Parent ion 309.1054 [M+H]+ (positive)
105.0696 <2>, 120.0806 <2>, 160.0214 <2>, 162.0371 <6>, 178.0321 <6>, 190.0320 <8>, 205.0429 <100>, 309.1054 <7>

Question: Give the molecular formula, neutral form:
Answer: C18H16N2OS
Question: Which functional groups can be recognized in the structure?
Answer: amide; benzene ring; pyridine; thiophene
Question: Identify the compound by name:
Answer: N-(1-PHENYLETHYL)-6-(THIOPHEN-2-YL)PYRIDINE-3-CARBOXAMIDE
Question: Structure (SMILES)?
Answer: CC(NC(=O)c1ccc(-c2cccs2)nc1)c1ccccc1
Question: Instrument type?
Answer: Orbitrap ID-X
Question: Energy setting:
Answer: NCE 45
